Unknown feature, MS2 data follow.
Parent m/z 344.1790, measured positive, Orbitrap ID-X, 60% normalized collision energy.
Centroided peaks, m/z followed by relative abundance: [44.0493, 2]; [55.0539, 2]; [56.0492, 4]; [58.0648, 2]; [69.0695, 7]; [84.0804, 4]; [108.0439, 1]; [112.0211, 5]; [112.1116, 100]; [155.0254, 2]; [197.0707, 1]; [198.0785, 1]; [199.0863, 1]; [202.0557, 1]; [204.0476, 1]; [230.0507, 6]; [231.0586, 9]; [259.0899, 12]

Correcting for [M+H]+, the parent compound comes out at 344.1790 - 1.0073 = 343.1717 Da.
My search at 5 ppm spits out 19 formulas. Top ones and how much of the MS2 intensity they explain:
C11H21N9O4 +0.2 ppm, 93%
C19H25N3OS -0.3 ppm, 98%
C13H24F3N3O4 -0.5 ppm, 93%
C9H23F2N9OS +0.8 ppm, 94%
The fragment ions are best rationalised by C19H25N3OS (delta -0.3 ppm, RDBE 9).
Main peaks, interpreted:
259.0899 C14H15N2OS+, loss of piperidine (C5H11N)
231.0586 C12H11N2OS+, loss of C7H15N
230.0507 C12H10N2OS+, loss of C7H16N
112.1116 C7H14N+, loss of C12H12N2OS
84.0804 C5H10N+, loss of C14H16N2OS; tetrahydropyridinium (piperidine type)
69.0695 C5H9+, loss of C14H17N3OS
56.0492 C3H6N+, loss of C16H20N2OS
Annotation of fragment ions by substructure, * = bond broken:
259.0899 *CCSc1ccc(-c2ccc(OCC)cc2)nn1
231.0586 *Sc1ccc(-c2ccc(OCC)cc2)nn1
230.0507 *Sc1ccc(-c2ccc(OCC)cc2)nn1
112.1116 *CCN1CCCCC1
All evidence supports C19H25N3OS with the connectivity CCOc1ccc(-c2ccc(SCCN3CCCCC3)nn2)cc1.
